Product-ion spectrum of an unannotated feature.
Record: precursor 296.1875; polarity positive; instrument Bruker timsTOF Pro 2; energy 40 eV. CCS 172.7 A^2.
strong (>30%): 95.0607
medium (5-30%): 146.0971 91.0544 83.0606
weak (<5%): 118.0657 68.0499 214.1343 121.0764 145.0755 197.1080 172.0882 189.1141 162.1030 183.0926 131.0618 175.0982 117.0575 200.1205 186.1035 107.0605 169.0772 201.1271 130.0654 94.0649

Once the [M+H]+ adduct is accounted for, M = 296.1875 - 1.0073 = 295.1802 Da.
At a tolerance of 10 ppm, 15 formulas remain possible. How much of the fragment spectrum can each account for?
C17H21N5 +1.8 ppm, 99%
C14H22FN5O -2.1 ppm, 95%
C14H25N5S -9.6 ppm, 92%
Fragment-based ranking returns C17H21N5; error = +1.8 ppm, RDBE = 10.
MS2 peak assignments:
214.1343 C13H16N3+, loss of C4H6N2
95.0607 C5H7N2+, loss of C12H15N3
91.0544 C7H7+, loss of C10H15N5
83.0606 C4H7N2+, loss of C13H15N3
Annotation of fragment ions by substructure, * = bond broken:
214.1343 *CNc1cnn(-c2ccccc2C)c1CC
95.0607 *Cc1cn(C)cn1
91.0544 *c1ccccc1C
83.0606 *c1cn(C)cn1
In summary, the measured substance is CCc1c(NCc2cn(C)cn2)cnn1-c1ccccc1C, of composition C17H21N5.
